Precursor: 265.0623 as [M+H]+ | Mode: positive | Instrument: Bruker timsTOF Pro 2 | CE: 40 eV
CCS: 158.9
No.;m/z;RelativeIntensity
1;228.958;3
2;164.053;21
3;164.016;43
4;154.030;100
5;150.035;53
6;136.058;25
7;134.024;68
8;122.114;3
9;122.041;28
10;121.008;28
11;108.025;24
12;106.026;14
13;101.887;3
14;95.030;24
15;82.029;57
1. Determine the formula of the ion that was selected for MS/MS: C12H10FN2O4+
2. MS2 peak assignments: 164.016 C8H3FNO2+; 154.030 C7H5FNO2+; 150.035 C8H5FNO+; 121.008 C7H2FO+; 82.029 C4H4NO+
3. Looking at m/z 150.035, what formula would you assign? C8H5FNO+
4. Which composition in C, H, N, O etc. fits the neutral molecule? C12H9FN2O4
5. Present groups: carboxylic acid, amide, benzene ring, aryl fluoride
6. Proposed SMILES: c1c(C)noc1C(=O)Nc1ccc(F)c(C(=O)O)c1
